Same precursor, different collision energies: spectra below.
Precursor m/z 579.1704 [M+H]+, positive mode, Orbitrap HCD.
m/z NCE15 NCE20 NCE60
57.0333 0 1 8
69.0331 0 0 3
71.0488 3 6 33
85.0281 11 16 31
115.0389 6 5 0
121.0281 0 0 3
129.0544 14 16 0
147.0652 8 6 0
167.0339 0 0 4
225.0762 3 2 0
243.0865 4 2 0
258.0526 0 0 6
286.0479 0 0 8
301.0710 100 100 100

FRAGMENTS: 301.0710 C16H13O6+, 129.0544 C6H9O3+, 85.0281 C4H5O2+, 71.0488 C4H7O+
FORMULA: C27H30O14
CLASS: Flavonoid glycosides
SMILES: COc1cc(O)c2c(=O)c(OC3OC(CO)C(O)C3OC3OC(C)C(O)C(O)C3O)c(-c3ccc(O)cc3)oc2c1
